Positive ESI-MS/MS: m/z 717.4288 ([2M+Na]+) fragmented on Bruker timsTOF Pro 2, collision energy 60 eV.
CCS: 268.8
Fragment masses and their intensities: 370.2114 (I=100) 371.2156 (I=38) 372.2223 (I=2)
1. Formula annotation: C19H29N3O3
